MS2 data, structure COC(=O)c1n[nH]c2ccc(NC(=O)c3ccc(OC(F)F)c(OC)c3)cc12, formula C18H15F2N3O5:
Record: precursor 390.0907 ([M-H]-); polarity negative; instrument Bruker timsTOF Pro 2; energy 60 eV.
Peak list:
Mz: 216.0417 | rel_int: 152; Mz: 189.0545 | rel_int: 999; Mz: 174.0203 | rel_int: 74; Mz: 158.0361 | rel_int: 53; Mz: 158.0183 | rel_int: 61; Mz: 138.0120 | rel_int: 110; Mz: 131.0491 | rel_int: 102; Mz: 131.0251 | rel_int: 96
